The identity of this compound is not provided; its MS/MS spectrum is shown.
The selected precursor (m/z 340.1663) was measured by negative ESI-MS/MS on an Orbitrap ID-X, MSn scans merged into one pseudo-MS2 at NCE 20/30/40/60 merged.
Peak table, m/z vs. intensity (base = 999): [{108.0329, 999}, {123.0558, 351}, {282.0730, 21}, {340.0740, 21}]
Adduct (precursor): [M-H]-
What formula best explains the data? C19H23N3O3
Output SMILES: COc1ccc(NC(=O)NC(CC2CCOC2)c2ccccc2)cn1
